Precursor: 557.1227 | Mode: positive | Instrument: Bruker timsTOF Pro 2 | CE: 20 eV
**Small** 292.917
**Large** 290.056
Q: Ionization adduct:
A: [2M+Na]+
Q: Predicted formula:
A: C13H14ClNO3
